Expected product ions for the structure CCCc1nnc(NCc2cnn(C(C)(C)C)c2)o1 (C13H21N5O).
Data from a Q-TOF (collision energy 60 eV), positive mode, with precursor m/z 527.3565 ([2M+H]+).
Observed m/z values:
81.045 100 C4H5N2+
128.082 13 C5H10N3O+
137.108 42 C8H13N2+
208.116 5
CCS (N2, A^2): 241.0
